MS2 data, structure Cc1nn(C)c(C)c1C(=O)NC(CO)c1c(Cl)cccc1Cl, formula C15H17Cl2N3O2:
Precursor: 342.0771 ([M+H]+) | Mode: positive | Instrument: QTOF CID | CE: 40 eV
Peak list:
dominant (> 30 %): 110.085 [C6H10N2+] 111.092 [C6H11N2+] 125.016 [C7H6Cl+] 137.072 [C7H9N2O+]
intermediate (5–30 %): 136.008 [C8H5Cl+] 153.011 [C8H6ClO+] 170.977 [C8H5Cl2+] 173.988 [C7H6Cl2N+] 188.988 [C8H7Cl2O+] 342.077 [C15H18Cl2N3O2+]
minor (≤ 5 %): 109.077 [C6H9N2+] 122.048 146.977 [C6H5Cl2+] 154.098 [C7H12N3O+] 196.108 [C9H14N3O2+] 276.090 [C14H15ClN3O+]
